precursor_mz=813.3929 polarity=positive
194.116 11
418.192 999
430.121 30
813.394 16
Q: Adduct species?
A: [2M+Na]+
Q: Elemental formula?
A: C20H27F2N3O3
Q: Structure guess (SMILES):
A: O=C(NC1CCN(c2c(F)cccc2F)C1)N1CCC2(CC1)CC(O)CCO2
Q: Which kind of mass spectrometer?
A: Bruker timsTOF Pro 2
Q: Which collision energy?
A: stepped 20/40/60 eV
Q: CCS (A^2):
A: 281.9
